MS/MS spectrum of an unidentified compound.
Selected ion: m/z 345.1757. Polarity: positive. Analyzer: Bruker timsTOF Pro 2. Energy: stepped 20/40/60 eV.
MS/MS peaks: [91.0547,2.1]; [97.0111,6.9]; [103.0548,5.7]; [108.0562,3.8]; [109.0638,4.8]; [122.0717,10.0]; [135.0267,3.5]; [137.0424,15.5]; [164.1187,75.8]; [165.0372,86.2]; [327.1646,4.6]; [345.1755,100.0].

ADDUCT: [M+H]+
PRECURSOR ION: C18H25N4OS+
FORMULA: C18H24N4OS
RDBE: 9
SMILES: O=C(NCCc1nnc2n1CCCCC2)c1csc2c1CCCC2
